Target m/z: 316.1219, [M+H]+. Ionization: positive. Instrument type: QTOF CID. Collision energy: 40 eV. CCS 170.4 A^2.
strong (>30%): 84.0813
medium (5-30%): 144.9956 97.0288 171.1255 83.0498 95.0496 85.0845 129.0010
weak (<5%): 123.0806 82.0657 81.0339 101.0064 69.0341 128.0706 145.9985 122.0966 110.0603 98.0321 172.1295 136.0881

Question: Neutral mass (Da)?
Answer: 315.1140
Question: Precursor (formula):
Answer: C14H22NO5S+
Question: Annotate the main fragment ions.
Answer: 171.1255 C9H17NO2+, 144.9956 C5H5O3S+, 97.0288 C5H5O2+, 84.0813 C5H10N+, 83.0498 C5H7O+
Question: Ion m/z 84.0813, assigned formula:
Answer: C5H10N+
Question: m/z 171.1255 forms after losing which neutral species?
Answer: C5H5O3S
Question: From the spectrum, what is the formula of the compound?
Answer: C14H21NO5S
Question: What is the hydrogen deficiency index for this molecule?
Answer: 5
Question: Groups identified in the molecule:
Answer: sulfonamide; morpholine; furan
Question: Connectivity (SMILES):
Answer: Cc1ccc(S(=O)(=O)N2CC(C)(C)OC3(CCOC3)C2)o1
